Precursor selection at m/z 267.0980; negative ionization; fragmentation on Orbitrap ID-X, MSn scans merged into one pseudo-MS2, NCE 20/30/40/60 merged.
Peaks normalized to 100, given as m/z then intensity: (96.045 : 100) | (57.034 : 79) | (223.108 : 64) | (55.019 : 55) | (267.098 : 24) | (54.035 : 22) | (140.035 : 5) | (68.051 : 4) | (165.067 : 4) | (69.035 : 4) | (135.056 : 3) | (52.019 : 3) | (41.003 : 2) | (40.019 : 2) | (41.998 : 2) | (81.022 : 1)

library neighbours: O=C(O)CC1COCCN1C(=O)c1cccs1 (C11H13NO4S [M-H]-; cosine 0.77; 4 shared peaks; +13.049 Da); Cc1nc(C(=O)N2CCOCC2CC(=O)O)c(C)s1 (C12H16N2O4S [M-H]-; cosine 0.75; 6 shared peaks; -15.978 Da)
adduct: [M-H]-
candidate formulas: C10H18F2N2O2S (-1.6 ppm), C12H16N2O5 (-2.4 ppm), C12H22ClFOS (-4.2 ppm); 11 CHNOPSFCl formulas within 5 ppm
formula: C12H16N2O5
smiles: Cc1nc(C)c(C(=O)N2CCOCC2CC(=O)O)o1
